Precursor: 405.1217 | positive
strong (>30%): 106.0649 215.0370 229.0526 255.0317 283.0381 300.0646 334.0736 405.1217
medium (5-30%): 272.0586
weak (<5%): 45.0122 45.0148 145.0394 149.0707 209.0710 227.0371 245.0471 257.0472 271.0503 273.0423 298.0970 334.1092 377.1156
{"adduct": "[M+H]+", "formula": "C21H17ClN6O", "precursor_ion": "C21H18ClN6O+", "smiles": "CC(NC(=O)c1nnn(-c2ccccc2Cl)c1-c1ccccn1)c1cccnc1", "instrument": "Orbitrap ID-X", "collision_energy": "20% (normalized)"}
